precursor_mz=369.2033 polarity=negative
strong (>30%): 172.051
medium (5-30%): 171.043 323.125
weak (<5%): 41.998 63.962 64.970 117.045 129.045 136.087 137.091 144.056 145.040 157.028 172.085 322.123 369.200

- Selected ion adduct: [M-H]-
- From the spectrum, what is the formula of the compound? C19H26N6O2
- Proposed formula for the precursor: C19H25N6O2-
- How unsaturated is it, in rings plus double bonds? 10
- Deduced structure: CCN1CCN(C2CCN(C(=O)Nc3ccc(C)c4cn[nH]c34)CC2)C1=O
- Which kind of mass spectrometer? Orbitrap ID-X
- CE: stepped or merged NCE 15/20/60
